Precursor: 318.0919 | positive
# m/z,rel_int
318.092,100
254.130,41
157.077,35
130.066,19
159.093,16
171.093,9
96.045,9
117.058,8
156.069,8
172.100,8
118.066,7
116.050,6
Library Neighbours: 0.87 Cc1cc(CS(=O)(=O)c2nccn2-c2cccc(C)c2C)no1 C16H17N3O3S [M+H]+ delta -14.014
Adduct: [M+H]+
Candidate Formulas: C10H18F3N3OS2 (+0.9 ppm), C14H20ClNO3S (-2.0 ppm), C12H14ClF2N5O (-2.7 ppm), C15H15N3O3S (+3.8 ppm), C11H19Cl2F2N3O (-8.5 ppm); 62 CHNOPSFCl formulas within 10 ppm
Formula: C15H15N3O3S
Smiles: Cc1cc(CS(=O)(=O)c2nccn2-c2ccccc2C)no1
Instrument: Bruker timsTOF Pro 2
Collision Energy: 20/40/60 eV combined
Ccs: 165.3
